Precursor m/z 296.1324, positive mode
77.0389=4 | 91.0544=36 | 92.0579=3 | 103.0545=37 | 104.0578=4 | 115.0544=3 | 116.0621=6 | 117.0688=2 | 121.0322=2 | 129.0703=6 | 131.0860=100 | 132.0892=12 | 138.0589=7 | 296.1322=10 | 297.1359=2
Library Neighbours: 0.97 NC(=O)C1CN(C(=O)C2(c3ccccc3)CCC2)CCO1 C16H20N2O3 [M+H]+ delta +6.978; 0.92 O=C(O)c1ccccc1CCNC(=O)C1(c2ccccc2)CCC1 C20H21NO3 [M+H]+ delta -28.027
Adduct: [M+H]+
Neutral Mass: 295.1242
Formula: C15H21NO3S
Smiles: CS(=O)(=O)CCCNC(=O)C1(c2ccccc2)CCC1
Instrument: Bruker timsTOF Pro 2
Collision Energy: 20/40/60 eV combined
Ccs: 164.9
